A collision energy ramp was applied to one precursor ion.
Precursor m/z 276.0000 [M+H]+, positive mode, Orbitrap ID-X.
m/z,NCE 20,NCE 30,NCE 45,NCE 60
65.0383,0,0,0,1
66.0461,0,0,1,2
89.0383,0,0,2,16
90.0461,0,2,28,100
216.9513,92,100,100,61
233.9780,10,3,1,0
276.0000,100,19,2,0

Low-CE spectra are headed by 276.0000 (C8H11IN3+); high-CE spectra are headed by 90.0461 (C7H6+).
Question: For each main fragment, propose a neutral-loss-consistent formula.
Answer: 216.9513 C7H6I+; 90.0461 C7H6+; 89.0383 C7H5+
Question: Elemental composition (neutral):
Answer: C8H10IN3
Question: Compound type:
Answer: Benzenoids > Benzene and substituted derivatives > Halobenzenes
Question: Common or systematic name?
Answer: Iobenguane
Question: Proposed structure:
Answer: NC(N)=NCc1cccc(I)c1
